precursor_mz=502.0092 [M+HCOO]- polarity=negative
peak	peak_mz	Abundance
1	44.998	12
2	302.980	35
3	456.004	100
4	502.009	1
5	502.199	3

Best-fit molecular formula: C17H20BrN3O3S2. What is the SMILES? CC(NC(=O)N1CCN(S(=O)(=O)c2cccc(Br)c2)CC1)c1cccs1. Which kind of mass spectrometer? Orbitrap ID-X. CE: NCE 15%.
